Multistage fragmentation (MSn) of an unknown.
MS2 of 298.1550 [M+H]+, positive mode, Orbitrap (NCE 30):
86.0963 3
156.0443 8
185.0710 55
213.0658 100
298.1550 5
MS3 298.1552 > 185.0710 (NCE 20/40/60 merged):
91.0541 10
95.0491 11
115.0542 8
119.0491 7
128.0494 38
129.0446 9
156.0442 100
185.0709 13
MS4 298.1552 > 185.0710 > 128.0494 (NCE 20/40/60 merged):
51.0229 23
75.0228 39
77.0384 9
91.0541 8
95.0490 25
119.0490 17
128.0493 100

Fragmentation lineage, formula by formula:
C17H20N3O2+ -(C6H11NO)-> C11H9N2O+ -(C2H3NO)-> C9H6N+
Question: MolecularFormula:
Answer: C17H19N3O2
Question: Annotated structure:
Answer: CN(CC1CC1)C(=O)Cn1ccc(-c2ccccc2)nc1=O
